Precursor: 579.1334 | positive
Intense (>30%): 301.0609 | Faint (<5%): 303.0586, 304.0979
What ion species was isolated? [2M+Na]+. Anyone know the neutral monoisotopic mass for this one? 278.0725. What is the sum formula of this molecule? C13H14N2O3S. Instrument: Bruker timsTOF Pro 2. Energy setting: 20 eV. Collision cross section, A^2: 239.4.
